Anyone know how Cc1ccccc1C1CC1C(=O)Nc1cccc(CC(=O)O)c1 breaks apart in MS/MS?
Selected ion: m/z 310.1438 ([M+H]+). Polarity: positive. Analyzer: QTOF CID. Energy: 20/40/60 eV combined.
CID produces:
77.0396:6
79.0554:5
91.0555:17
103.0554:6
105.0709:100
106.0678:22
115.0552:25
116.0626:13
128.0615:9
129.0709:11
131.0865:16
141.0700:22
144.0632:33
172.0767:38
264.1393:57
310.1447:17
